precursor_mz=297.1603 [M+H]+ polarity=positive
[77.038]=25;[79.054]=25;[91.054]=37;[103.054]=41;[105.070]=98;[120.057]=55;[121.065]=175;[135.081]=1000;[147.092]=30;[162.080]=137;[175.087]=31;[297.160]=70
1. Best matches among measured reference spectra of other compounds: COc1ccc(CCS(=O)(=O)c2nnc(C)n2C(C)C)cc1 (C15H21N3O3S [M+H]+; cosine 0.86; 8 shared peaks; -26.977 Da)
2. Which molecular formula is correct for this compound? C18H20N2O2
3. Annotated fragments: 162.080 C9H10N2O+, 135.081 C9H11O+, 121.065 C8H9O+, 120.057 C8H8O+, 105.070 C8H9+
4. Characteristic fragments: 91.054 = benzyl/tropylium, 77.038 = phenyl
5. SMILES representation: COc1cc(CNc2ccc3c(c2)CCNC3=O)ccc1C
6. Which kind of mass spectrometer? Bruker timsTOF Pro 2
7. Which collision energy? 40 eV
8. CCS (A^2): 179.4
